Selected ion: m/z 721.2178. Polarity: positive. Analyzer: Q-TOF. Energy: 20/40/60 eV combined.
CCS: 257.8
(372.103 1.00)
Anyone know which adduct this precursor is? [2M+Na]+. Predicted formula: C18H17F2NO4. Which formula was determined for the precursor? C36H34F4N2NaO8+. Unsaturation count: 10.
